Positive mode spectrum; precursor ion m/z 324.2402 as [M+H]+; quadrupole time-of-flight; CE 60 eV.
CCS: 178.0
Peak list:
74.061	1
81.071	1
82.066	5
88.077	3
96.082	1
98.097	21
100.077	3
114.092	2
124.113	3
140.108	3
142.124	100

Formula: C16H29N5O2
Smiles: Cc1n[nH]c(C)c1NC(=O)CN(C)CC1CCN(CCO)CC1
